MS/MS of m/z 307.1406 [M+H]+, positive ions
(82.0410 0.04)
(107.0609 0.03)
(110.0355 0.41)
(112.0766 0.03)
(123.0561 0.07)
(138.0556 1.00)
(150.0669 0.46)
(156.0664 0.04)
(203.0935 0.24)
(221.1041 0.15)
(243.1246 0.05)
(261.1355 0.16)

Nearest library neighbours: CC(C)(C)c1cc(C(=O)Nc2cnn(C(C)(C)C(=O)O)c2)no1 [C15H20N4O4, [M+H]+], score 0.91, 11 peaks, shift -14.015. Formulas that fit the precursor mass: C14H18N4O4 (+1.7 ppm), C15H14N8 (-2.7 ppm), C13H23ClN2O4 (-4.3 ppm), C16H25Cl2F (+5.2 ppm); 28 CHNOPSFCl formulas within 10 ppm. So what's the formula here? C14H18N4O4. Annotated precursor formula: C14H19N4O4+. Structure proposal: CC(C)c1cc(C(=O)Nc2cnn(C(C)(C)C(=O)O)c2)no1. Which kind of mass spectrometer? Bruker timsTOF Pro 2. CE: 40 eV. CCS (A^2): 179.5.
